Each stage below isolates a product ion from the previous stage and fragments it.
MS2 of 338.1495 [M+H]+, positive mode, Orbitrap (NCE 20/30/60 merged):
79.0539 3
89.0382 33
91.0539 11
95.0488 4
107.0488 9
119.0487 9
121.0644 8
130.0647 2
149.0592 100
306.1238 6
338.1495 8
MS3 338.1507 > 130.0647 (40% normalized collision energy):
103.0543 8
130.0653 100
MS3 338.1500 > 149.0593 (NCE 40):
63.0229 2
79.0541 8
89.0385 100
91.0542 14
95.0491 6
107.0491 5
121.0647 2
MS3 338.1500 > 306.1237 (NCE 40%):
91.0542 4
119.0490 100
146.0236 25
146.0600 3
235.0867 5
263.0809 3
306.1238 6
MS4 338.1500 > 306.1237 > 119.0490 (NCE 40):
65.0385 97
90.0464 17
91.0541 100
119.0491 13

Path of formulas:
C19H20N3O3+ -(C10H12N2O3)-> C9H8N+
C19H20N3O3+ -(C10H11N3O)-> C9H9O2+
C19H20N3O3+ -(CH4O)-> C18H16N3O2+ -(C10H9N3O)-> C8H7O+
1. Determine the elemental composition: C19H19N3O3
2. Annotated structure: c1ccc(COC)cc1C(=O)N(C)Cc1nc(=O)c2ccccc2[nH]1
